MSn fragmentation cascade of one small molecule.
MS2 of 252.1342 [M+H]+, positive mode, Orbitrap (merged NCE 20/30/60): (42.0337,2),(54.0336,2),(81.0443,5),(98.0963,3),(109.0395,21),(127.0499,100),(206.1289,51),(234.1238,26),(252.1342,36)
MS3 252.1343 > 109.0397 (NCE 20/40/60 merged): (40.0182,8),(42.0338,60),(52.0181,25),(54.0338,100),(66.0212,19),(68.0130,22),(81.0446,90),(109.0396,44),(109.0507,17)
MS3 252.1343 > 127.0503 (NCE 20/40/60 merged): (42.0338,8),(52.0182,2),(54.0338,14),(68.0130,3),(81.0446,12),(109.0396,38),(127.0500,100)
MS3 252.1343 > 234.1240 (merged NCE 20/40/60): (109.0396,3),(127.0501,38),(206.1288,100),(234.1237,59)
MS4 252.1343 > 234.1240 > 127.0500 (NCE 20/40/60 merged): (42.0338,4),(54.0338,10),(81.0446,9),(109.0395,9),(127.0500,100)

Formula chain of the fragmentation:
C12H18N3O3+ -(C7H13NO2)-> C5H5N2O+
C12H18N3O3+ -(H2O)-> C12H16N3O2+
FORMULA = C12H17N3O3
SMILES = Cn1cnc(C(=O)N2CCCC(C)(C(=O)O)C2)c1
